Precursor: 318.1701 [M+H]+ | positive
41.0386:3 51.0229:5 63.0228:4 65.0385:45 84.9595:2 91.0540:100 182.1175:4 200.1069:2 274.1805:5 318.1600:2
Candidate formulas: C18H23NO4 (+0.4 ppm), C16H25F2NOS (+1.0 ppm), C13H24ClN5O2 (+3.1 ppm), C19H19N5 (-3.9 ppm), C13H23F4NO3 (+4.5 ppm); 14 CHNOPSFCl formulas within 5 ppm
Which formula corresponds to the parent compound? C18H23NO4
Write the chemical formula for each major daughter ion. 91.0540 C7H7+, 65.0385 C5H5+, 51.0229 C4H3+
Predicted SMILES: c1cccc(COC(=O)N2CCC(C3CC(C(=O)O)C3)CC2)c1
Instrument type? Orbitrap ID-X, MSn scans merged into one pseudo-MS2
Collision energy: NCE 20/30/40/60 merged
